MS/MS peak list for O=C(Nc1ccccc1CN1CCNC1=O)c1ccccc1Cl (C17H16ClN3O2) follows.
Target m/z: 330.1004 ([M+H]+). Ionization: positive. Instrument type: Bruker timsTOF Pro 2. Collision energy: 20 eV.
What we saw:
(244.0529, 100.0) <C14H11ClNO+>
(132.0450, 38.9) <C8H6NO+>
(138.9952, 33.7) <C7H4ClO+>
(330.1005, 14.9) <C17H17ClN3O2+>
(99.0560, 14.2) <C4H7N2O+>
(312.0893, 14.1) <C17H15ClN3O+>
(228.0572, 5.3) <C14H11ClN+>
(106.0656, 3.5) <C7H8N+>
(175.0869, 3.0) <C10H11N2O+>
(174.1030, 2.9) <C10H12N3+>
CCS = 172.7
